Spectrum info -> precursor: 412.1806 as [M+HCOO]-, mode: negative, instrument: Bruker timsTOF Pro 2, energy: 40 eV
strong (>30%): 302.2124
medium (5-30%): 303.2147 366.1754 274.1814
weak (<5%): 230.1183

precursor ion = C20H30NO6S-
formula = C19H29NO4S
rdbe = 6
smiles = CC(C)COc1ccc(C(C)(C)NC(=O)C2CCS(=O)(=O)CC2)cc1
